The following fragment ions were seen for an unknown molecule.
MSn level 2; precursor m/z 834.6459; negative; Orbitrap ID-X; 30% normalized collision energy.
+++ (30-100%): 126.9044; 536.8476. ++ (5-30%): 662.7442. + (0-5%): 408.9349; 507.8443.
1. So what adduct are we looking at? [M-H]-
2. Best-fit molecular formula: C20H8I4O5
3. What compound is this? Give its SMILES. O=C1OC2(c3ccccc31)c1cc(I)c(O)c(I)c1Oc1c2cc(I)c(O)c1I
4. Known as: Erythrosin B
